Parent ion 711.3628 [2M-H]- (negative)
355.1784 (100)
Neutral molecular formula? C19H24N4O3. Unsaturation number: 10. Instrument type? Bruker timsTOF Pro 2. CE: 40 eV. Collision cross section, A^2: 269.2.
